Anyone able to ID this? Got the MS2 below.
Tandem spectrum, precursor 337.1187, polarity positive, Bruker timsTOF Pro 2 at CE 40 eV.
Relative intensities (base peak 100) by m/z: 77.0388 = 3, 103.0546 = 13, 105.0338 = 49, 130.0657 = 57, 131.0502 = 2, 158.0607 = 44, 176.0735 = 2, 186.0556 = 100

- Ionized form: [M+H]+
- MolecularFormula: C19H16N2O4
- Detected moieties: ester; amide; benzene ring
- SMILES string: Cc1nc(C(=O)OCC(=O)Nc2ccccc2)c(-c2ccccc2)o1
- Putative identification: (phenylcarbamoyl)methyl 2-methyl-5-phenyl-1,3-oxazole-4-carboxylate
